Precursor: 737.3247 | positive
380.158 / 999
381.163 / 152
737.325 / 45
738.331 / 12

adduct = [2M+Na]+
neutral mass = 357.1689
formula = C19H23N3O4
rdbe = 10
instrument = Bruker timsTOF Pro 2
collision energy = stepped 20/40/60 eV
ccs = 281.8
